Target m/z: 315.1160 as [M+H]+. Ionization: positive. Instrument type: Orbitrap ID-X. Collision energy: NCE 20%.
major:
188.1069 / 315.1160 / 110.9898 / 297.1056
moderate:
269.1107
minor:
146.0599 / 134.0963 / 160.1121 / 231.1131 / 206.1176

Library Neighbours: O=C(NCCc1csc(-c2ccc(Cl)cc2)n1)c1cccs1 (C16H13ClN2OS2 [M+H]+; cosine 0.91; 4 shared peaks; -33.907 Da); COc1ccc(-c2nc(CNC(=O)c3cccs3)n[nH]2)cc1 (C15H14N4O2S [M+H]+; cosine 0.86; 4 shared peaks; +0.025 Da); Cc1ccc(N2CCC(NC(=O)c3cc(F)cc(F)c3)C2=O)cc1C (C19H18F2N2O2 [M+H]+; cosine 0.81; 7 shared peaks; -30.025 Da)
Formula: C17H18N2O2S
Precursor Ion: C17H19N2O2S+
Groups: amide, lactam, benzene ring, thiophene
Smiles: Cc1cc(C)cc(N2CCC(NC(=O)c3cccs3)C2=O)c1
Name: N-[1-(3,5-dimethylphenyl)-2-oxopyrrolidin-3-yl]thiophene-2-carboxamide
